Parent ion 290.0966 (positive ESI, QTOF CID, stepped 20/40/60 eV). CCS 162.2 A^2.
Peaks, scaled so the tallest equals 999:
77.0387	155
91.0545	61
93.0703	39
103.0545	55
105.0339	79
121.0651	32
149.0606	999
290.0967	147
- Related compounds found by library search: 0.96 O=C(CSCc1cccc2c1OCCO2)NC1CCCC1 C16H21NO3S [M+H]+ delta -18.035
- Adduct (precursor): [M+H]+
- So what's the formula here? C14H15N3O2S
- Write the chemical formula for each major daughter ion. 149.0606 C9H9O2+; 121.0651 C8H9O+; 105.0339 C7H5O+; 103.0545 C8H7+; 93.0703 C7H9+; 91.0545 C7H7+; 77.0387 C6H5+
- Fragment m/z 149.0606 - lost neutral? C5H7N3S
- Number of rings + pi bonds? 9
- 2D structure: c1cc(CNc2nc(C3CC3)ns2)c2c(c1)OCCO2
